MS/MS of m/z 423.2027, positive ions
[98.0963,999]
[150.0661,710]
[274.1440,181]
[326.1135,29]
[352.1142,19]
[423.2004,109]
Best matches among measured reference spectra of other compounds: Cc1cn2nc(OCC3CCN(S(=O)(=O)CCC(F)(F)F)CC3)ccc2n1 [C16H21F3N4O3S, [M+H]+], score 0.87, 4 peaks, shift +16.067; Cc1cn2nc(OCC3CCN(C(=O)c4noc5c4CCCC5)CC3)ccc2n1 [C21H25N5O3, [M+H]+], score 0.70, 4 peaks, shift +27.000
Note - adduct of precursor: [M+H]+
Which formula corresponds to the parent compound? C23H26N4O4
Which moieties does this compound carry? amide, benzene ring, piperidine, imidazole
Propose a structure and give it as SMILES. Cc1cn2nc(OCC3CCN(C(=O)CC4COc5ccccc5O4)CC3)ccc2n1
Which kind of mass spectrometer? Orbitrap ID-X
Which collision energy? NCE 30
